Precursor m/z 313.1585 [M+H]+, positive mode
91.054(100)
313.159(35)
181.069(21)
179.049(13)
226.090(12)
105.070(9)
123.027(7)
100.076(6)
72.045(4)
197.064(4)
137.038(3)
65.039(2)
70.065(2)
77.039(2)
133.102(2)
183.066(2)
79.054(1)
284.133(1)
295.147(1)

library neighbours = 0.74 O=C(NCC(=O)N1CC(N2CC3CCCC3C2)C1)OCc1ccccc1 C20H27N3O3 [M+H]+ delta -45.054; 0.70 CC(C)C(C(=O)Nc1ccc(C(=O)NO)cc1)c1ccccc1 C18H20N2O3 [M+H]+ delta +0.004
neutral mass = 312.1508
candidate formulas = C15H24N2O3S (+1.5 ppm), C18H20F4 (+3.6 ppm), C13H29O4PS (-3.8 ppm), C16H17FN6 (+4.3 ppm), C15H27ClF2S (+7.1 ppm); 35 CHNOPSFCl formulas within 10 ppm
formula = C15H24N2O3S
rdbe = 5
smiles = CN(C)C(=O)CCNS(=O)(=O)c1ccccc1C(C)(C)C
instrument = Bruker timsTOF Pro 2
collision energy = 20/40/60 eV combined
ccs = 172.8
